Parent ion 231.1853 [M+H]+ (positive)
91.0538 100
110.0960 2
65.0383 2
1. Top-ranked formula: C15H22N2
2. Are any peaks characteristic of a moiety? 91.0538 = benzyl/tropylium
3. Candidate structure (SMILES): c1ccc(CN2CCC3(CCNC3)CC2)cc1
4. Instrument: Orbitrap ID-X
5. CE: NCE 60%
